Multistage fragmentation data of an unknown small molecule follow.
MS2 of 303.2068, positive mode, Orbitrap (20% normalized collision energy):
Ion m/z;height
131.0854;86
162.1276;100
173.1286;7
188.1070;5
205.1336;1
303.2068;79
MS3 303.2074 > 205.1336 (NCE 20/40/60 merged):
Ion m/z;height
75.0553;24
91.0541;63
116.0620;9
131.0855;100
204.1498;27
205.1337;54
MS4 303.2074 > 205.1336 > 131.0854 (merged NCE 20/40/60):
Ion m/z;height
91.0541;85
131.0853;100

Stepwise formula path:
C18H27N2O2+ -(C6H10O)-> C12H17N2O+ -(C2H6N2O)-> C10H11+
Selected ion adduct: [M+H]+. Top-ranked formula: C18H26N2O2. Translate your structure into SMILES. CN(C(=O)NC1CCC(O)CC1)C1CCc2ccccc2C1. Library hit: 3-methyl-1-[(1r,4r)-4-hydroxycyclohexyl]-3-(1,2,3,4-tetrahydronaphthalen-2-yl)urea.
